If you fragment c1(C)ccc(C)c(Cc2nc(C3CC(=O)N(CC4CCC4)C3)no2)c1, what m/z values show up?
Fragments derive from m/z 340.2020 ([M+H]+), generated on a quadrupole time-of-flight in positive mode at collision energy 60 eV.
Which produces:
Ion m/z | I | annotation
81.0449 | 106 | C4H5N2+
84.0448 | 144 | C4H6NO+
84.0561 | 215 | 
91.0547 | 268 | C7H7+
98.0714 | 104 | 
117.0701 | 83 | C9H9+
119.0861 | 1000 | C9H11+
126.0667 | 138 | C5H8N3O+
